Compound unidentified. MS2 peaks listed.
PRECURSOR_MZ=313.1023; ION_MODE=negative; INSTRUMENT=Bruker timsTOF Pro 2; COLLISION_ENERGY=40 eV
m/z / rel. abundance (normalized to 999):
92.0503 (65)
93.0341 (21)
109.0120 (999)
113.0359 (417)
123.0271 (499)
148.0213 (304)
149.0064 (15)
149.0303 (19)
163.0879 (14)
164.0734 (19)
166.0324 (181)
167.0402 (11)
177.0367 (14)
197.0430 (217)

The [M-H]- assignment implies a neutral mass of 313.1023 + 1.0073 = 314.1096 Da.
Formula: C17H18N2O2S, +2.2 ppm, RDBE 10 (one of 53 candidates at 10 ppm).
Reading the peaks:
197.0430 C13H9S-, loss of C4H8N2O2
166.0324 C8H8NOS-, loss of C9H9NO
148.0213 C8H6NS-, loss of C9H11NO2
123.0271 C7H7S-, loss of C10H10N2O2
113.0359 C4H5N2O2-, loss of C13H12S
109.0120 C6H5S-, loss of C11H12N2O2
Pieces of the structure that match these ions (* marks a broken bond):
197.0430 *c1ccc(C)cc1Sc1ccccc1
166.0324 *NC(=O)c1ccc(C)cc1S*
123.0271 *Sc1cc(C)ccc1*
113.0359 *C(=O)NC(C)C(N)=O
Pretty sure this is Cc1ccc(C(=O)NC(C)C(N)=O)c(Sc2ccccc2)c1 - formula checks out as C17H18N2O2S.
